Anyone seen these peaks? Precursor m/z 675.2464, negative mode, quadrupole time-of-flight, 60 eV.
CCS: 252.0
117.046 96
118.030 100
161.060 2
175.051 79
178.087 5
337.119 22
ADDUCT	[2M-H]-
FORMULA	C19H18N2O4
SMILES	c1cc(C#N)ccc1OCC(=O)NC(CC(=O)O)c1ccc(C)cc1
